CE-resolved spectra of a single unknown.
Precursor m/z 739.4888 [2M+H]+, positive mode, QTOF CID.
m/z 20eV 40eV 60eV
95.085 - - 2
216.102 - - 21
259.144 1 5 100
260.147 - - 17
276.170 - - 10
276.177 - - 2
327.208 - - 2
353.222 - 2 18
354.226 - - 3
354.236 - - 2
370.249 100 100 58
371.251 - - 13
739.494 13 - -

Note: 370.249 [C22H32N3O2+] is the top peak at low CE, replaced by 259.144 [C15H19N2O2+] once the energy is high.
Q: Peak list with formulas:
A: 370.249 C22H32N3O2+, 353.222 C22H29N2O2+, 259.144 C15H19N2O2+, 216.102 C13H14NO2+
Q: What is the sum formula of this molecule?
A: C22H31N3O2
Q: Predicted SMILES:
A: O=C1CCCCN1Cc1ccc(C(=O)N2CCNC3(CCCCC3)C2)cc1
